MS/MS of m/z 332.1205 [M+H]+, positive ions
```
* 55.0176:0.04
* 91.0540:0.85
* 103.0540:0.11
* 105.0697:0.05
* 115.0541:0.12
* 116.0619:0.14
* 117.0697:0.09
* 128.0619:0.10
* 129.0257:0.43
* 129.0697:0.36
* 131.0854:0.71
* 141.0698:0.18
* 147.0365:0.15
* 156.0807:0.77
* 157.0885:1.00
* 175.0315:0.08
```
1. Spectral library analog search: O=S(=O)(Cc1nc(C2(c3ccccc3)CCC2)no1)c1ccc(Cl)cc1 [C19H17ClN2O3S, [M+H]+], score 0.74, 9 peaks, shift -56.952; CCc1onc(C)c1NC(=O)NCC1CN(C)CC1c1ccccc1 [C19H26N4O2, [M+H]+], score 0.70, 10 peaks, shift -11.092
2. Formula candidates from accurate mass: C17H15F2N3O2 (0.0 ppm), C11H23ClFN3O3S (-0.1 ppm), C10H22ClN3O7 (-4.2 ppm); 31 CHNOPSFCl formulas within 5 ppm
3. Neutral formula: C17H15F2N3O2
4. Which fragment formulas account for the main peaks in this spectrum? 157.0885 C11H11N+, 156.0807 C11H10N+, 91.0540 C7H7+
5. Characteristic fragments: 91.0540 = benzyl/tropylium
6. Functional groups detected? amide, benzene ring, pyrrolidine, pyrimidine
7. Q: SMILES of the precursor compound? c1ccc2c(c1)C1(CCN(C(=O)c3cc(C(F)F)ncn3)C1)OC2
8. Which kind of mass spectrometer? Orbitrap ID-X
9. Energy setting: NCE 60%
